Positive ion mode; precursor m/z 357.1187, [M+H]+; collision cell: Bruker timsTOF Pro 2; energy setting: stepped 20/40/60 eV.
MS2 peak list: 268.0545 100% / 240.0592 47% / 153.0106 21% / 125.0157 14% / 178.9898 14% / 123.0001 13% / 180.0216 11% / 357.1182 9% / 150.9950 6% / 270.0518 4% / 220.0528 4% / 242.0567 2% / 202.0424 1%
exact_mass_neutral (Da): 356.1103
Elemental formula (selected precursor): C17H20ClF2N2O2+
Neutral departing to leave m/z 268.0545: C4H8FN
Elemental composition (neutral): C17H19ClF2N2O2
What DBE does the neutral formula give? 8
Does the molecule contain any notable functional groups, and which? amide, benzene ring, pyrrolidine, aryl chloride
Output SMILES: O=C(Cc1c(Cl)cccc1C(=O)N1CCC(F)C1)N1CCC(F)C1
